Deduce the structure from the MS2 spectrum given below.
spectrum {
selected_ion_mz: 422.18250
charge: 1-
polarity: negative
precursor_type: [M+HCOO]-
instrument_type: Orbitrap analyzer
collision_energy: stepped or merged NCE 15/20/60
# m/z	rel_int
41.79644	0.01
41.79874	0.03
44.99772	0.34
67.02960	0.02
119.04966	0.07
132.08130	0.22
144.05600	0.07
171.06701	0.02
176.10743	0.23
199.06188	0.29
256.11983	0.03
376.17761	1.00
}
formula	C21H23N5O2
smiles	CC1CN(C(=O)NCc2ccc(-n3ccnc3)nc2)CC(c2ccccc2)O1
